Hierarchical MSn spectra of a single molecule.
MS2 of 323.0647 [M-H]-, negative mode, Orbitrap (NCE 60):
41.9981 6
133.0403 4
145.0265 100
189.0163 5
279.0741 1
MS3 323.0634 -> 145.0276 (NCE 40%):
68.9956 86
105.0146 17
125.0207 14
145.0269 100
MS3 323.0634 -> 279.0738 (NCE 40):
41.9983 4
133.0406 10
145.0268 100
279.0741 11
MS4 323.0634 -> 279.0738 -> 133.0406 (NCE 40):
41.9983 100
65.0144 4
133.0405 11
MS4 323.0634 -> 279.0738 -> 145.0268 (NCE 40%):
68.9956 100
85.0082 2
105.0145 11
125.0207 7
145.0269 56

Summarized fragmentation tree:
C15H10F3N2O3- -(C8H6N2O3)-> C7H4F3-
C15H10F3N2O3- -(CO2)-> C14H10F3N2O- -(C7H5F3)-> C7H5N2O-
C15H10F3N2O3- -(CO2)-> C14H10F3N2O- -(C7H6N2O)-> C7H4F3-
Formula	C15H11F3N2O3
Smiles	c1(C(=O)O)cc(C(F)(F)F)ccc1C(=O)Nc1cccc(C)n1
